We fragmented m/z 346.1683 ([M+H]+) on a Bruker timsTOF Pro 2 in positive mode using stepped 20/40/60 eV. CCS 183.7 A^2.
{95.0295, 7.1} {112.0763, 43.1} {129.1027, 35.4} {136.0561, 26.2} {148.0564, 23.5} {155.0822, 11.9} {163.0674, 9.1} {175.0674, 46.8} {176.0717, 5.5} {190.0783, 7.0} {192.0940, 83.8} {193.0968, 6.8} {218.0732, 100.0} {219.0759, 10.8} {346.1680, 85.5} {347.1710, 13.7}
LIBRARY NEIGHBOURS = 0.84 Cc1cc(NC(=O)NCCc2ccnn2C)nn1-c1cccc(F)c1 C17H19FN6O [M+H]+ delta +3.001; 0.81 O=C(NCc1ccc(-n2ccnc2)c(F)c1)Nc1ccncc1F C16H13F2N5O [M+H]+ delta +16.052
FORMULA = C17H20FN5O2
SMILES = Cc1c(NC(=O)NCCC2CNC(=O)C2)cnn1-c1ccc(F)cc1
